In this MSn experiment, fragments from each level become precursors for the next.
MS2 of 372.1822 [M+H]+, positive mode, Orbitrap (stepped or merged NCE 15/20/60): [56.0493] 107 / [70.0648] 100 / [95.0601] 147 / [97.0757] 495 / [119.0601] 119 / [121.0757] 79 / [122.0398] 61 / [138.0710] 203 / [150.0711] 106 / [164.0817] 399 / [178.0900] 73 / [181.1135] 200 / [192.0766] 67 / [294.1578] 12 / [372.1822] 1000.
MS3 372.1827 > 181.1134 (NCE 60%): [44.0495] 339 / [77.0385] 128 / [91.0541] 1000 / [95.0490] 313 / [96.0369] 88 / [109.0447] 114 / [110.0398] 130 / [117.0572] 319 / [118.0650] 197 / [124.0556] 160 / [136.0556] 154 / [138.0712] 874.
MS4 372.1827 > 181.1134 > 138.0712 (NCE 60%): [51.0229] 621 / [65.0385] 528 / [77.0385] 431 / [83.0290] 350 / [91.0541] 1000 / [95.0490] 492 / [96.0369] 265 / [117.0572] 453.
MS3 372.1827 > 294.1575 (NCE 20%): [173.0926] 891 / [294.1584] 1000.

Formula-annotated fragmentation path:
C19H23FN5O2+ -(C9H9N3O2)-> C10H14FN2+ -(C2H5N)-> C8H9FN+
FORMULA	C19H22FN5O2
SMILES	O=C1NCCCc2nn(CC(=O)N3CCN(c4ccccc4F)CC3)cc21
